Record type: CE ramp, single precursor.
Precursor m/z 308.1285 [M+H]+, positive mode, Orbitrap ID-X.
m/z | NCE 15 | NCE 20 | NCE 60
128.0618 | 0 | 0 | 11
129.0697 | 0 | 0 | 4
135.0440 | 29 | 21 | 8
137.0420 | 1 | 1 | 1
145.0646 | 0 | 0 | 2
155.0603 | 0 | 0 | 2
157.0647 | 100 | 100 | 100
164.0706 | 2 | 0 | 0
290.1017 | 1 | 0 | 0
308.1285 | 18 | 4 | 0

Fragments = 157.0647 C11H9O+; 135.0440 C8H7O2+; 128.0618 C10H8+
Formula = C19H17NO3
Smiles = COc1ccc(C(=O)NCc2ccc(-c3ccoc3)cc2)cc1
